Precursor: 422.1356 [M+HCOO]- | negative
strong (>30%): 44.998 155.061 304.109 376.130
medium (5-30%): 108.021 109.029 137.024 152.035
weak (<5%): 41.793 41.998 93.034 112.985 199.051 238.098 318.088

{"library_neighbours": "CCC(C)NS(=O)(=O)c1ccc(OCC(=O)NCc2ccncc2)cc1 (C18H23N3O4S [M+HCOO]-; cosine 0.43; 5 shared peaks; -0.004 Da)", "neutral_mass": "377.1376", "formula": "C21H19N3O4", "fragments": "376.130 C21H18N3O4-, 304.109 C18H14N3O2-, 155.061 C10H7N2-, 137.024 C7H5O3-, 44.998 CHO2-", "neutral_losses": "CH2O2 (formic acid from the adduct) to 376.130", "diagnostic_ions": "41.998 = cyanate", "smiles": "CC(Oc1ccc2c(c1)OCO2)C(=O)NCc1cccnc1-c1ccncc1", "instrument": "Orbitrap ID-X", "collision_energy": "stepped or merged NCE 15/20/60"}
